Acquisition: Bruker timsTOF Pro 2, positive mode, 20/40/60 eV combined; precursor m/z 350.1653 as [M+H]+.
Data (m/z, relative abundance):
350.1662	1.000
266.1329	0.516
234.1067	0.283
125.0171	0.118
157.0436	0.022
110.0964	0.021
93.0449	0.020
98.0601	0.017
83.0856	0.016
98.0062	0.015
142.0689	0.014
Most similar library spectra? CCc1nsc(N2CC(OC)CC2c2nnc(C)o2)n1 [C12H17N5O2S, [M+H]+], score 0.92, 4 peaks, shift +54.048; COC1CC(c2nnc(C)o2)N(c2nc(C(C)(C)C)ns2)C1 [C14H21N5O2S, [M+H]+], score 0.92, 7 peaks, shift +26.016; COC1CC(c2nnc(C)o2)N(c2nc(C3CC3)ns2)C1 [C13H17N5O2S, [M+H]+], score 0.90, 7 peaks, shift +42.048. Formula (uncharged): C16H23N5O2S. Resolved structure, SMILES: COC1CC(c2nc(C)no2)N(c2nc(C3CCCCC3)ns2)C1.
